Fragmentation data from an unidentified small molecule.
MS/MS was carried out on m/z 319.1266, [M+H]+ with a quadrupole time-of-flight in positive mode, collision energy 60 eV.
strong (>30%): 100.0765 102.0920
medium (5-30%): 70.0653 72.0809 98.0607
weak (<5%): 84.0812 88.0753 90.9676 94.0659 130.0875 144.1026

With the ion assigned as [M+H]+, the free molecule has mass 319.1266 - 1.0073 = 318.1193.
Taking C12H22N4O2S2 from the 57 candidates at 10 ppm (+2.8 ppm error, RDBE 4).
My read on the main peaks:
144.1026 C7H14NO2+, loss of C5H9N3S2
130.0875 C6H12NO2+, loss of C6H11N3S2
102.0920 C5H12NO+, loss of C7H11N3OS2
100.0765 C5H10NO+, loss of C7H13N3OS2; methylene-morpholinium
98.0607 C5H8NO+, loss of C7H15N3OS2
72.0809 C4H10N+, loss of C8H13N3O2S2
70.0653 C4H8N+, loss of C8H15N3O2S2
Give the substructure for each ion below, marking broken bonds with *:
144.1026 *CC(O)CN1CCOCC1
130.0875 *C(O)CN1CCOCC1
102.0920 *CN1CCOCC1
100.0765 *CN1CCOCC1
Formula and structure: C12H22N4O2S2; CSc1nnc(CN(C)CC(O)CN2CCOCC2)s1
Isomeric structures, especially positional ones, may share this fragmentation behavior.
